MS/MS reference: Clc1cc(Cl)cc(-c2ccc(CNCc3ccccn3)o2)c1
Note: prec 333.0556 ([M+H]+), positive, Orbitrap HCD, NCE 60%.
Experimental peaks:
<mz>79.017 126.046 161.015 162.023 172.955 179.026 189.021 196.992 224.987</mz>
<intensity>2 3 5 100 8 5 10 8 84</intensity>
<annotation>"C5H3O+" "" "C10H6Cl+" "C10H7Cl+" "" "C10H8ClO+" "" "C10H7Cl2+" "C11H7Cl2O+"</annotation>
